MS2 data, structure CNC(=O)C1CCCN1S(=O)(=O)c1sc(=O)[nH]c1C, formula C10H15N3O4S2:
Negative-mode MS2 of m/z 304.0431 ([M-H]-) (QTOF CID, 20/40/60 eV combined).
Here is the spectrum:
- abundant, over 30%: 127.088 [C6H11N2O-]
- less abundant, 5 to 30%: 125.072 [C6H9N2O-] / 191.050 [C6H11N2O3S-]
- low abundance, up to 5%: 99.056 [C4H7N2O-] / 304.043 [C10H14N3O4S2-]
Ion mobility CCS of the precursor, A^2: 162.6
